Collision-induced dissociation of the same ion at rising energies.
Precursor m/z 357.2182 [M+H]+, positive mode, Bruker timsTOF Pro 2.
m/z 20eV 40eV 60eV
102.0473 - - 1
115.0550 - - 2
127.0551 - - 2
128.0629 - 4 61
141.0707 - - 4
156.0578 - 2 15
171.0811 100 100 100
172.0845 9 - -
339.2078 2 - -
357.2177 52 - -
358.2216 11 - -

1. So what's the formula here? C21H28N2O3
2. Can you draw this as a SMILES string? COc1ccc2cc(CN3CCCC(O)(CC(=O)N(C)C)C3)ccc2c1
